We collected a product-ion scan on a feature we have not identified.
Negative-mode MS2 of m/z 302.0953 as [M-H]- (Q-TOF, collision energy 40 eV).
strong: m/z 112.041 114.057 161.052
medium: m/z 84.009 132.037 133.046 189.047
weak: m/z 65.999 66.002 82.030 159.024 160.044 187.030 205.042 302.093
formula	C15H14FN3O3
smiles	O=C1CCC(COC(=O)c2c[nH]nc2-c2ccc(F)cc2)N1
